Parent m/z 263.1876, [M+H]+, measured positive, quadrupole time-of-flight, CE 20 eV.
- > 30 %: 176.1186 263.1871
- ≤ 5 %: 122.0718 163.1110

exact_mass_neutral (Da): 262.1794
So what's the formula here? C14H22N4O
Propose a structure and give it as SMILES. Cc1cc(N2CCCC2CN2CCOCC2)ncn1
